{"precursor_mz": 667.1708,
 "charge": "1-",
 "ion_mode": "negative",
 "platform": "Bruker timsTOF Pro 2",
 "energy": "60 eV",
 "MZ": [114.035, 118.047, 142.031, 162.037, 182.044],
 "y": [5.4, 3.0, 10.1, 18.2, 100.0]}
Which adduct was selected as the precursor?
[2M-H]-
Chemical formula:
C12H13F3N4O4
Main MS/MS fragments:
182.044 C6H7F3NO2-; 162.037 C6H6F2NO2-; 142.031 C6H5FNO2-; 118.047 C5H6F2N-
Structure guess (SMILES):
C(=O)(Nc1ccnc(OC)n1)N1CC(C(=O)O)C(C(F)(F)F)C1
